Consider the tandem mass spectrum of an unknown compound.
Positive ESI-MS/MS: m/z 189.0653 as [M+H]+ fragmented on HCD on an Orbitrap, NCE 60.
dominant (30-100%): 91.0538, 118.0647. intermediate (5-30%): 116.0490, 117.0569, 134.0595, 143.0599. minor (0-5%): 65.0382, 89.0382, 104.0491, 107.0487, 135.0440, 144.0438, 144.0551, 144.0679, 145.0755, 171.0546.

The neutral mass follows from [M+H]+ as 189.0653 - 1.0073 = 188.0580 Da.
Formula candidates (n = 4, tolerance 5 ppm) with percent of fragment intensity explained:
C7H12ClF3 +0.3 ppm, 0%
C5H9ClN6 +1.6 ppm, 2%
C10H8N2O2 -2.9 ppm, 98%
C5H8F4N2O +4.0 ppm, 1%
Peak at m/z 143.0599: consistent with C9H7N2+ from C10H8N2O2, impossible for C5H9ClN6.
Top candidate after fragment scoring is C10H8N2O2 at -2.9 ppm with RDBE 8.
Key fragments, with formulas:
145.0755 C9H9N2+, loss of carbon dioxide (CO2)
144.0679 C9H8N2+, loss of CHO2
143.0599 C9H7N2+, loss of formic acid (or H2O + CO) (CH2O2)
107.0487 C7H7O+, loss of C3H2N2O
89.0382 C7H5+, loss of C3H4N2O2
Solution: 4-(1H-Imidazol-4-yl)benzoic Acid (C10H8N2O2), SMILES c1(C(=O)O)ccc(-c2cnc[nH]2)cc1.
